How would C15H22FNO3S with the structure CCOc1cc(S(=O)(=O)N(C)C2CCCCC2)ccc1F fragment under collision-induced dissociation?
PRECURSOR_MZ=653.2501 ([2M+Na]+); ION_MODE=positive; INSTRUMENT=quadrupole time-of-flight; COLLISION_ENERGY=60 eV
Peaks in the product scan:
73.0446:4 136.0716:3 161.1355:3 203.0173:17[C8H8FO3S+] 338.1197:100[C15H22FNNaO3S+]
Ion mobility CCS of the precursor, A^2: 264.9
